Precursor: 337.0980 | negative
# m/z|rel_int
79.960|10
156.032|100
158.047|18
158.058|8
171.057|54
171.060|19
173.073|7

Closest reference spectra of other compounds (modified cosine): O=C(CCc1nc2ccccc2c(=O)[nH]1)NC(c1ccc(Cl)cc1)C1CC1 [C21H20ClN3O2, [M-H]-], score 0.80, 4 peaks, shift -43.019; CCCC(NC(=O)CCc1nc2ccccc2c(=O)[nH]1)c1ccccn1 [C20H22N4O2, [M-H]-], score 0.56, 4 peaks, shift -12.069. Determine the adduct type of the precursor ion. [M-H]-. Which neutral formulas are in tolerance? C14H18N4O4S (+1.2 ppm), C10H17F2N6O3P (-4.5 ppm), C12H15FN8OS (-6.2 ppm), C10H18N4O9 (-6.2 ppm), C14H19ClN6S (-8.2 ppm); 81 CHNOPSFCl formulas within 10 ppm. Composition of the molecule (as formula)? C14H18N4O4S. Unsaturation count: 8. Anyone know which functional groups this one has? amide, methoxy, sulfonamide, benzene ring, pyrazole. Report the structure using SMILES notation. CC(C(N)=O)N(C)S(=O)(=O)c1cnn(-c2ccccc2OC)c1. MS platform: Bruker timsTOF Pro 2. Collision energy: 40 eV. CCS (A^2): 175.9.
